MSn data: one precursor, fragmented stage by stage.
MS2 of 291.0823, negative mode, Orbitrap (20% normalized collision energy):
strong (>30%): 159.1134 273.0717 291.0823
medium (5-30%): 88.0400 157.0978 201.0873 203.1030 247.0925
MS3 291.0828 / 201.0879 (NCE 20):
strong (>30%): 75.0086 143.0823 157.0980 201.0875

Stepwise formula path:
C10H15N2O8-, minus C2H2O4 gives C8H13N2O4-
- Precursor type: [M-H]-
- what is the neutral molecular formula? C10H16N2O8
- Predicted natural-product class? Amino acids and Peptides / Small peptides
- Which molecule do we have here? EDTA
- Proposed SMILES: O=C(O)CN(CCN(CC(=O)O)CC(=O)O)CC(=O)O
